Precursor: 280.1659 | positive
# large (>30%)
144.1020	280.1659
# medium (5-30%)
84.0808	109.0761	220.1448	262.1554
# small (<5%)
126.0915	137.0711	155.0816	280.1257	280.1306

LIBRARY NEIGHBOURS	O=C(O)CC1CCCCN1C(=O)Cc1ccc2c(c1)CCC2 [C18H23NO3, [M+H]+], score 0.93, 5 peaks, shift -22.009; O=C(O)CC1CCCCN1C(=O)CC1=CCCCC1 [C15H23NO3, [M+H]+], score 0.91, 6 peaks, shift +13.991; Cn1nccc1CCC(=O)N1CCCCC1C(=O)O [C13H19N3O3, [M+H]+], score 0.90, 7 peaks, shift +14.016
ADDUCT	[M+H]+
NEUTRAL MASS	279.1583
CANDIDATE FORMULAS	C14H21N3O3 (+1.2 ppm), C11H22FN3O4 (-2.9 ppm), C9H22ClN7O (+4.3 ppm), C12H26NO4P (-4.7 ppm), C8H22N7O2P (+4.9 ppm); 6 CHNOPSFCl formulas within 5 ppm
FORMULA	C14H21N3O3
DIAGNOSTIC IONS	84.0808 = tetrahydropyridinium (piperidine type)
SMILES	Cc1n[nH]c(C)c1CC(=O)N1CCCCC1CC(=O)O
NAME	2-{1-[2-(3,5-dimethyl-1H-pyrazol-4-yl)acetyl]piperidin-2-yl}acetic acid
INSTRUMENT	Orbitrap ID-X
COLLISION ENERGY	NCE 20
